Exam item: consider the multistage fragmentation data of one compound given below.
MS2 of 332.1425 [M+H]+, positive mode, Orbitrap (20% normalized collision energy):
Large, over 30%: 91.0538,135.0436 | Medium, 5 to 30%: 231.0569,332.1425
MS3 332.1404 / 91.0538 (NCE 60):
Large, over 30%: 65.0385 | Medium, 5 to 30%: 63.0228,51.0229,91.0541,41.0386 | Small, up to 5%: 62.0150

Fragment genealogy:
C17H22N3O2S+, minus C10H15N3O2S gives C7H7+
Proposed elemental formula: C17H21N3O2S. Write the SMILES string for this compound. CCc1nnc(C2CCN(C(=O)c3ccccc3OC)CC2)s1.
